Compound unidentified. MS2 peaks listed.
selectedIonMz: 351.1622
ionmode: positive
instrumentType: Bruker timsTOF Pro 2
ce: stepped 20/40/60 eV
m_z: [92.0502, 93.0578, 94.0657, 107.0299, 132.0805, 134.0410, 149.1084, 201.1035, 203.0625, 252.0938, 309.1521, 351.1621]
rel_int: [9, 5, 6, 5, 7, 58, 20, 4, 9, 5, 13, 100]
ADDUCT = [M+H]+
NEUTRAL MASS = 350.1543
PRECURSOR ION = C20H20FN4O+
FRAGMENTS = 309.1521 C18H18FN4+, 252.0938 C15H11FN3+, 203.0625 C11H8FN2O+, 201.1035 C12H13N2O+, 134.0410 C8H5FN+, 132.0805 C9H10N+, 107.0299 C7H4F+
FORMULA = C20H19FN4O
RDBE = 13
GROUPS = lactam, secondary amine, nitrile, benzene ring, pyridine, aryl fluoride
SMILES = N#Cc1cc(CNC2CC(=O)N(C3CC3)C2c2cccnc2)ccc1F
NAME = 5-({[(2S,3R)-1-cyclopropyl-5-oxo-2-(pyridin-3-yl)pyrrolidin-3-yl]amino}methyl)-2-fluorobenzonitrile
